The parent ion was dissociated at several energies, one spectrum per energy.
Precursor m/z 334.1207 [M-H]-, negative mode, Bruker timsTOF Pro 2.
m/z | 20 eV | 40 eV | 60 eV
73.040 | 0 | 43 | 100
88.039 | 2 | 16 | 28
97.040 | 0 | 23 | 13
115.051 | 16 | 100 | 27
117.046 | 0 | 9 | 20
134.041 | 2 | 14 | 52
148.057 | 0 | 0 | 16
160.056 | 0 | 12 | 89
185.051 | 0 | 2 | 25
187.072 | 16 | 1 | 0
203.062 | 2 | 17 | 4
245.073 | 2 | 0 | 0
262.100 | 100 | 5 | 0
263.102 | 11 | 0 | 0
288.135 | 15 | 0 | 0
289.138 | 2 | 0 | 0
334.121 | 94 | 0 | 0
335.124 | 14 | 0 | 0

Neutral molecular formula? C16H18FN3O4. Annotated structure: [nH]1cc(CC(NC(C)=O)C(=O)NCCC(=O)O)c2ccc(F)cc12.
